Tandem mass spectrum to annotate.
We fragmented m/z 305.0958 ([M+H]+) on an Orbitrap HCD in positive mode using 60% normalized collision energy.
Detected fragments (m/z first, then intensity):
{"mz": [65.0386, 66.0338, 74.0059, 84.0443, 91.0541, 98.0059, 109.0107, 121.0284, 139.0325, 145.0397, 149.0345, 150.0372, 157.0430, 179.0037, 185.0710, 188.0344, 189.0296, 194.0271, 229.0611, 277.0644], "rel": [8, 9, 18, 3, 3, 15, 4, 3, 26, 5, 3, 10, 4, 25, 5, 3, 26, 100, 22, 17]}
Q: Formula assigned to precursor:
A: C15H17N2O3S+
Q: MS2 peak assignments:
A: 277.0644 C13H13N2O3S+, 229.0611 C12H9N2O3+, 185.0710 C11H9N2O+, 157.0430 C6H9N2OS+, 139.0325 C6H7N2S+, 121.0284 C7H5O2+, 91.0541 C7H7+, 65.0386 C5H5+
Q: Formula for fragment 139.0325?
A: C6H7N2S+
Q: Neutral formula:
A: C15H16N2O3S
Q: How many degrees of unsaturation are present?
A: 9
Q: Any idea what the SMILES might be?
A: CCOC(=O)c1ccc(Oc2cc(C)nc(SC)n2)cc1
